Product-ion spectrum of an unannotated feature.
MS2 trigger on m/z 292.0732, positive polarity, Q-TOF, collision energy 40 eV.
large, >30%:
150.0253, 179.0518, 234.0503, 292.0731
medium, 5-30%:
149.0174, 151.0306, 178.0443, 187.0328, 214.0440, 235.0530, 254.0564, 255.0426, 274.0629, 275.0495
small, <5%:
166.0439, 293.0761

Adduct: [M+H]+
Formula: C11H12F3N3OS
Rdbe: 6
Groups: alcohol; aniline nitrogen; thiophene; pyrimidine; trifluoromethyl
Smiles: Cc1csc2ncnc(NCC(C)(O)C(F)(F)F)c12
